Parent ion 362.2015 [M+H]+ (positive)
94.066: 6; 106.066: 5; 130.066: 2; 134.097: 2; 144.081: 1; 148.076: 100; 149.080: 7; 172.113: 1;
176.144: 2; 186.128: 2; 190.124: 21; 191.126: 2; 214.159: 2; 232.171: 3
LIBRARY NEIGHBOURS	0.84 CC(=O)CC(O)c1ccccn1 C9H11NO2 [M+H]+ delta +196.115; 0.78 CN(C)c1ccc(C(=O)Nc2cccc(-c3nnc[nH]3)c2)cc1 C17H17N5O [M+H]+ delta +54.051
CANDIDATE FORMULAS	C18H27N5OS (+1.6 ppm), C17H29ClFN3O2 (+2.7 ppm), C17H31NO5S (+5.3 ppm); 38 CHNOPSFCl formulas within 10 ppm
FORMULA	C18H27N5OS
FRAGMENTS	190.124 C12H16NO+
SMILES	CCn1nnnc1SCCC(=O)Nc1c(C(C)C)cccc1C(C)C
INSTRUMENT	Bruker timsTOF Pro 2
COLLISION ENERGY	40 eV
CCS	189.7
